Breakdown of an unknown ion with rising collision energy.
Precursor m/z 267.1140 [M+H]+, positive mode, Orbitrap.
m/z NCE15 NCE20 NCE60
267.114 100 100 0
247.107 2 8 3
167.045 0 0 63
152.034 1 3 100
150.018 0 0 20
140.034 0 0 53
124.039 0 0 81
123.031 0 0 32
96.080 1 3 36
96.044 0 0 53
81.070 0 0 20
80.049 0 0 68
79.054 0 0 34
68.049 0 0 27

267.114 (C13H16FN2O3+) dominates at low energy and 152.034 (C7H6NO3+) at high energy.
FORMULA: C13H15FN2O3
SMILES: O=C(O)c1cncc(C(=O)NC2CCCCC2F)c1
